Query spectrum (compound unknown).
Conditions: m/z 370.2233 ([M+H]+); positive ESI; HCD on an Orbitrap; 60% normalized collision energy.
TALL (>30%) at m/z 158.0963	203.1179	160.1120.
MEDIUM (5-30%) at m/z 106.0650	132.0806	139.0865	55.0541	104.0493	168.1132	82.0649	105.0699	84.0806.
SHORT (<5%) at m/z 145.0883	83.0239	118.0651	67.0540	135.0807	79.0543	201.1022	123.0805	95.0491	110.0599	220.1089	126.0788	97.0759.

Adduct [M+H]+ -> M = 370.2233 - 1.0073 = 369.2160 Da
How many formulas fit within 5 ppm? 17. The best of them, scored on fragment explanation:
C15H28ClN9 +1.1 ppm, 89%
C20H27N5O2 -1.2 ppm, 99%
C17H28FN5O3 -4.3 ppm, 99%
Fragment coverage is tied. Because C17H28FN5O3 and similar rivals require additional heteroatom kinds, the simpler C20H27N5O2 is chosen (-1.2 ppm; RDBE 10).
Diagnostic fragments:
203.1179 C12H15N2O+, loss of C8H13N3O
160.1120 C11H14N+, loss of C9H14N4O2
158.0963 C11H12N+, loss of C9H16N4O2
132.0806 C9H10N+, loss of C11H18N4O2
106.0650 C7H8N+, loss of C13H20N4O2
Substructures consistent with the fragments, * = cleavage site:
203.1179 *C(=O)NCC1CCN(c2ccccc2)C1
160.1120 *CC1CCN(c2ccccc2)C1
158.0963 *CC1CCN(c2ccccc2)C1
132.0806 *CCN(C*)c1ccccc1
Annotation: Cc1noc(C2CCCN(C(=O)NCC3CCN(c4ccccc4)C3)C2)n1, C20H27N5O2
